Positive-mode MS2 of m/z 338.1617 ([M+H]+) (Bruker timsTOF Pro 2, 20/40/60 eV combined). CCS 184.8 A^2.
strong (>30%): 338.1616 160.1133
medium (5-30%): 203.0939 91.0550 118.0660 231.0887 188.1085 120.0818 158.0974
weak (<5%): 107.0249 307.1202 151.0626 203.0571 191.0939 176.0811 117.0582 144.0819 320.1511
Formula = C18H19N5O2
Name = 3-({3-methyl-[1,2]oxazolo[5,4-d]pyrimidin-4-yl}amino)-1-(4-methylphenyl)piperidin-2-one
Smiles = Cc1ccc(N2CCCC(Nc3ncnc4onc(C)c34)C2=O)cc1
